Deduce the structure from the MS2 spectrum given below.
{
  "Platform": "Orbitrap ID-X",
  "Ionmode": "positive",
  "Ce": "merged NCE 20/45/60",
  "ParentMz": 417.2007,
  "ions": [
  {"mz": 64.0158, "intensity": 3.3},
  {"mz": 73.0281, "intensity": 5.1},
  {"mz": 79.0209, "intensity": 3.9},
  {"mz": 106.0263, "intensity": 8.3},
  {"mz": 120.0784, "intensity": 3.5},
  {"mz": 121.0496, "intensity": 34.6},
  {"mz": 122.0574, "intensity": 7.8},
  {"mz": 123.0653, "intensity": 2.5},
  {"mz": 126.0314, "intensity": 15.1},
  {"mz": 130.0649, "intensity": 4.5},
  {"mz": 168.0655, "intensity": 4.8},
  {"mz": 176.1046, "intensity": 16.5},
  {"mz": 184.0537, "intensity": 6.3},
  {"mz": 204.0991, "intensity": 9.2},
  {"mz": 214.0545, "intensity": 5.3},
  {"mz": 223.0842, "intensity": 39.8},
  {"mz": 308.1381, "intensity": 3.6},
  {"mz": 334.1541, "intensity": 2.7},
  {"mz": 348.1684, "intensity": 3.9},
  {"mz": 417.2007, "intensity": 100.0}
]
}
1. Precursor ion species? [M+Na]+
2. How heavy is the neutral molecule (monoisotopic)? 394.2117
3. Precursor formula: C21H26N6NaO2+
4. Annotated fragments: 223.0842 C12H12N2NaO+, 204.0991 C10H15NNaO2+, 176.1046 C9H15NNaO+, 168.0655 C9H9N2Na+, 126.0314 C7H5NNa+, 122.0574 C5H9NNaO+, 121.0496 C5H8NNaO+, 106.0263 C4H5NNaO+
5. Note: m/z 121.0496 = C5H8NNaO+
6. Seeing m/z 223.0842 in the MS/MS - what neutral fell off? C9H14N4O
7. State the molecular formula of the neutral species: C21H26N6O2
8. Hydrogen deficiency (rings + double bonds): 12
9. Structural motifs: amide, benzene ring, piperidine
10. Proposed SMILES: O=C(CCC(=O)N1CCC(c2ccccc2)=N1)N1CCCC(Cn2ccnn2)C1
